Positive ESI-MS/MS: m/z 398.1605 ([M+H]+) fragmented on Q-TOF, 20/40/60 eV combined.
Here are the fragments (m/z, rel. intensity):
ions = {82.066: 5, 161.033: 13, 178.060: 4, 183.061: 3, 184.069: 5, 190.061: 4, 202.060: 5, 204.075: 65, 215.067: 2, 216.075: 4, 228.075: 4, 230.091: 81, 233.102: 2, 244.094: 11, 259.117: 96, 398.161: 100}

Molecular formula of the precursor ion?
C18H20F4N5O+
Assignment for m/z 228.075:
C10H9F3N3+
What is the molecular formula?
C18H19F4N5O
IHD?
10
Functional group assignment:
amide; tertiary amine; aniline nitrogen; benzene ring; piperazine; pyrimidine; trifluoromethyl
SMILES:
C1CN(CC(=O)Nc2ccc(F)cc2)CCN1c1nc(C)cc(C(F)(F)F)n1
Identity:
N-(4-fluorophenyl)-2-{4-[4-methyl-6-(trifluoromethyl)pyrimidin-2-yl]piperazin-1-yl}acetamide
